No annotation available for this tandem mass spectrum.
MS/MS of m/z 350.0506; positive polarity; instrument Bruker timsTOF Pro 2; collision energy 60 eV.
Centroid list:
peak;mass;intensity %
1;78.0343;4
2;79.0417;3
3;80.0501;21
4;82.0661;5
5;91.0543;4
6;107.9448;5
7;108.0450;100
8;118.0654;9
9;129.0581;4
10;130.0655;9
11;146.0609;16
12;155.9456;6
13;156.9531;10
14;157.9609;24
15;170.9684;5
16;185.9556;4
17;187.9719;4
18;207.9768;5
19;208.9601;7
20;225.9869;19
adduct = [M+H]+
neutral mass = 349.0426
precursor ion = C15H17BrN3O2+
fragments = 225.9869 C9H9BrNO+; 157.9609 C5H5BrN+; 146.0609 C9H8NO+; 108.0450 C6H6NO+; 80.0501 C5H6N+
formula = C15H16BrN3O2
groups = amide; pyridine; aryl bromide
smiles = Cn1cccc1C(=O)NC1CCOC1c1cncc(Br)c1
